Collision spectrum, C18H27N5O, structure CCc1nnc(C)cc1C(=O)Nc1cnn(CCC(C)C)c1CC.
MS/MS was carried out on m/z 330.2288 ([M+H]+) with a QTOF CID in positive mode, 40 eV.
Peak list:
Big peaks	121.0767 [C7H9N2+] / 122.0842 [C7H10N2+] / 123.0922 [C7H11N2+] / 124.0889 [C6H10N3+] / 149.0718 [C8H9N2O+] / 208.1451 [C11H18N3O+] / 260.1517 [C13H18N5O+] / 330.2307 [C18H28N5O+]
